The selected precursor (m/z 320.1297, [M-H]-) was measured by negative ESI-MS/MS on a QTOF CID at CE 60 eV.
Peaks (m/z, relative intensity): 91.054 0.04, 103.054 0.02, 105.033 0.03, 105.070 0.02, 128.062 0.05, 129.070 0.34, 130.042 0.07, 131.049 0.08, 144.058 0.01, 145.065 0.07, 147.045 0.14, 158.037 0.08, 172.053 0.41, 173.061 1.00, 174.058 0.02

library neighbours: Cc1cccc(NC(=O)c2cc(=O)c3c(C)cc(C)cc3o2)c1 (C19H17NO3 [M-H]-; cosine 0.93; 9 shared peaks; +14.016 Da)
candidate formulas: C13H25ClN3O2P (-1.0 ppm), C20H19NO3 (+1.5 ppm), C9H22ClF2N5O3 (-2.9 ppm), C13H24FN3OS2 (+7.8 ppm); 39 CHNOPSFCl formulas within 10 ppm
formula: C20H19NO3
precursor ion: C20H18NO3-
name: N-(2,6-dimethylphenyl)-5,7-dimethyl-4-oxo-4H-chromene-2-carboxamide
smiles: Cc1cc(C)c2c(=O)cc(C(=O)Nc3c(C)cccc3C)oc2c1
